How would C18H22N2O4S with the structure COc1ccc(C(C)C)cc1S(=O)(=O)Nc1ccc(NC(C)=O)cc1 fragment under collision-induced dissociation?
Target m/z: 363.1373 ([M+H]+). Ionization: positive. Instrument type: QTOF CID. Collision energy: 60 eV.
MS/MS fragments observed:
MZ           INTENSITY    Ion
======================================
80.050       0.22
95.061       0.13
107.061      0.31         C6H7N2+
108.068      1.00         C6H8N2+
123.056      0.04
CCS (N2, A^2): 189.5
